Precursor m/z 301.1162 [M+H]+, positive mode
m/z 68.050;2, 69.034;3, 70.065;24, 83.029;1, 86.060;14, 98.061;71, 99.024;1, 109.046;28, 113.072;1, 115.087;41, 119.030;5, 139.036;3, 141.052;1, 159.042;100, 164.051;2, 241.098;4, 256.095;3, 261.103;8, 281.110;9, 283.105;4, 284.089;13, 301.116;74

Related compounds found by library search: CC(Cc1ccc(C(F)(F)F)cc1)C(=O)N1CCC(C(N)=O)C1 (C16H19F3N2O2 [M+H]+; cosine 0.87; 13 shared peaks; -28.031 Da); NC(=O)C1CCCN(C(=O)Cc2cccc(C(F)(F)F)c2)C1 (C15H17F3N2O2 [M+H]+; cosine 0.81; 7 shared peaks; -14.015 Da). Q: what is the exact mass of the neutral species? 300.1086. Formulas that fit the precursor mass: C15H19F2O2P (-0.5 ppm), C9H21N2O7P (+1.0 ppm), C14H15F3N2O2 (+1.2 ppm); 41 CHNOPSFCl formulas within 10 ppm. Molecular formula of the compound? C14H15F3N2O2. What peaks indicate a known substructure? 70.065 = pyrrolinium (proline/pyrrolidine immonium). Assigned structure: NC(=O)C1CCN(C(=O)Cc2cccc(C(F)(F)F)c2)C1. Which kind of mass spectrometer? Bruker timsTOF Pro 2. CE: stepped 20/40/60 eV. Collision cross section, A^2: 166.1.
